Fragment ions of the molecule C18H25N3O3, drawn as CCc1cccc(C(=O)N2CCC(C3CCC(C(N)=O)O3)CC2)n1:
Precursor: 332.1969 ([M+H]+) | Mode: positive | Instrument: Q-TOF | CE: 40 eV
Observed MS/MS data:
MZ=77.0387; I=8; ann=C6H5+
MZ=79.0541; I=22; ann=C6H7+
MZ=91.0546; I=3; ann=C7H7+
MZ=93.0699; I=5; ann=C7H9+
MZ=106.0655; I=100; ann=C7H8N+
MZ=119.0854; I=5; ann=C9H11+
MZ=124.0763; I=3; ann=C7H10NO+
MZ=134.0603; I=32; ann=C8H8NO+
MZ=151.0867; I=7; ann=C8H11N2O+
MZ=152.0698; I=4; ann=C8H10NO2+
MZ=154.1222; I=3; ann=C9H16NO+
MZ=163.0868; I=26; ann=C9H11N2O+
MZ=181.1344; I=8; ann=C10H17N2O+
MZ=287.1741; I=15; ann=C17H23N2O2+
MZ=332.1976; I=11; ann=C18H26N3O3+
